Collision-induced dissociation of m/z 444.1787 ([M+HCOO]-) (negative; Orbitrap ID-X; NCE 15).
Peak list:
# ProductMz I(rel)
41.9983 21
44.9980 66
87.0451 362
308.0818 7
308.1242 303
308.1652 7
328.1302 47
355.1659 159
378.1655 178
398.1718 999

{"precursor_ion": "C19H27FN3O8-", "fragments": "398.1718 C18H25FN3O6-, 308.1242 C14H18N3O5-, 87.0451 C4H7O2-", "formula": "C18H26FN3O6", "groups": "ester; aniline nitrogen; pyrimidine", "smiles": "CC(C)C(=O)OCC1OC(n2ccc(N)nc2=O)C(C)(F)C1OC(=O)C(C)C", "name": "Mericitabine"}
